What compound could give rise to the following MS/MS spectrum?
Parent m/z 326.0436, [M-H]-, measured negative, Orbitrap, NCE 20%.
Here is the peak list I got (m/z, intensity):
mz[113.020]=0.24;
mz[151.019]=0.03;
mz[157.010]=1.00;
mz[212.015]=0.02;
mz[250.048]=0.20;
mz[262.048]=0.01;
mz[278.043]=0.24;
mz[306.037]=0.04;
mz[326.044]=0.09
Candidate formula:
C15H9F4NO3
Identify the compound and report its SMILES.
O=C(COC(=O)c1ccc(F)cc1F)Nc1cc(F)cc(F)c1
